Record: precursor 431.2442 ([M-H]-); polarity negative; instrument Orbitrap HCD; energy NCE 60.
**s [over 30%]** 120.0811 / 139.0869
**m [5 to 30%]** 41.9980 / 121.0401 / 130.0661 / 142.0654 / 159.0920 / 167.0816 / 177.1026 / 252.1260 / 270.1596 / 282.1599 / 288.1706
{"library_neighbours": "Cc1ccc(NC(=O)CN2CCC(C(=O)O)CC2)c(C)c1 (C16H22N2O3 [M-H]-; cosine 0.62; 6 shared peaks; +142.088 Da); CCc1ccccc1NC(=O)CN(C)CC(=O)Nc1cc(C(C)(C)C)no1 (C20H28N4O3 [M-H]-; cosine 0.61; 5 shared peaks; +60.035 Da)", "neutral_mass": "432.2525", "formula": "C26H32N4O2", "diagnostic_ions": "41.9980 = cyanate", "smiles": "Cc1cc(C)cc(NC(=O)CN2CCC(C(=O)NCCc3c[nH]c4ccccc34)CC2)c1"}
